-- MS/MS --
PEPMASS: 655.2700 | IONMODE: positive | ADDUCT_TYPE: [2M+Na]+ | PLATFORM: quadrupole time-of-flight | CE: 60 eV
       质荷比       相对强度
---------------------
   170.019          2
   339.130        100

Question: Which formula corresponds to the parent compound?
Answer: C15H19F3N2O2
Question: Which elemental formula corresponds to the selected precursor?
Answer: C30H38F6N4NaO4+
Question: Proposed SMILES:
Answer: O=C(NCCOC1CCCCC1)c1ncccc1C(F)(F)F
